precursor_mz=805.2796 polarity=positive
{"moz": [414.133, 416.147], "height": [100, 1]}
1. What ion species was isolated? [2M+Na]+
2. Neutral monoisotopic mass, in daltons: 391.1445
3. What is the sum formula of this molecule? C21H18FN5O2
4. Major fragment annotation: 414.133 C21H18FN5NaO2+
5. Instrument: Bruker timsTOF Pro 2
6. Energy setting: 40 eV
7. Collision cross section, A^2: 267.9
